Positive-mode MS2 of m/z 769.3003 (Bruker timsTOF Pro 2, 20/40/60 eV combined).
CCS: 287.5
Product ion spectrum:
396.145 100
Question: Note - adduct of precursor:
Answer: [2M+Na]+
Question: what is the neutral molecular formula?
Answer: C18H20FN5O3
